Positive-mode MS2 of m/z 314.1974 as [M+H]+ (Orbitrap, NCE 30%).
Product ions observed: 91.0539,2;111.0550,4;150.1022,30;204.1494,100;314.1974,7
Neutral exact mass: 313.1903. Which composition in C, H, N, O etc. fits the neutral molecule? C17H23N5O. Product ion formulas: 204.1494 C12H18N3+; 150.1022 C8H12N3+; 111.0550 C5H7N2O+. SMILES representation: Cc1cnc(OC2CCN(c3ccnc(C(C)C)n3)CC2)nc1.
